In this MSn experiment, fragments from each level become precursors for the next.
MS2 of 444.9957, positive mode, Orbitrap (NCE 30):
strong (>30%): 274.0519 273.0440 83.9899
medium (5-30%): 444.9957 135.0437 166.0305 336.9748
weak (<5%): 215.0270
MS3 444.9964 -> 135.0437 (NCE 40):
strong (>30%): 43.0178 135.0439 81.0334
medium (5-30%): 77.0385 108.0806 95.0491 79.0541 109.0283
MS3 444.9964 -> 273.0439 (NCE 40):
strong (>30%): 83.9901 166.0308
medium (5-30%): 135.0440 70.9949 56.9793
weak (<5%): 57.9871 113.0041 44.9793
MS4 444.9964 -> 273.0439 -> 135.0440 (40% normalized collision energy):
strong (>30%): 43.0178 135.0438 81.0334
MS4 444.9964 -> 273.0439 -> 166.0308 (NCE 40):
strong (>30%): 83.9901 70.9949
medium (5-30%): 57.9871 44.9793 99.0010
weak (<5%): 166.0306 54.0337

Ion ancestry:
C18H14BrN4O3S+ -(C10H7BrN4OS)-> C8H7O2+
C18H14BrN4O3S+ -(C6H5BrO)-> C12H9N4O2S+ -(C4H2N4S)-> C8H7O2+
C18H14BrN4O3S+ -(C6H5BrO)-> C12H9N4O2S+ -(C6H3O2)-> C6H6N4S+
Adduct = [M+H]+
Formula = C18H13BrN4O3S
Smiles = Brc1ccc(OCc2nnc3sc(C4COc5ccccc5O4)nn23)cc1
